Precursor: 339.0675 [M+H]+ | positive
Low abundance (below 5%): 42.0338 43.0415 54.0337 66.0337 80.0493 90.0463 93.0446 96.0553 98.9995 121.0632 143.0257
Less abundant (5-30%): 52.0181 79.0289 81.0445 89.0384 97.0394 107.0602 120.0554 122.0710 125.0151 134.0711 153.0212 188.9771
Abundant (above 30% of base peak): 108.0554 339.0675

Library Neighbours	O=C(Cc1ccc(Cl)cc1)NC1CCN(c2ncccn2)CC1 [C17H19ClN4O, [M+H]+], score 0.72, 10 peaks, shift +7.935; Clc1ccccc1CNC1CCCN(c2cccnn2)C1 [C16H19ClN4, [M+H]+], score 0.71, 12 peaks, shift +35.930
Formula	C14H15ClN4O2S
Groups	sulfonamide; benzene ring; aryl chloride
Smiles	Cc1ccc(S(=O)(=O)NC2CN(c3cnccn3)C2)cc1Cl
Instrument	Orbitrap ID-X, MSn scans merged into one pseudo-MS2
Collision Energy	NCE 20/40/45/60 merged
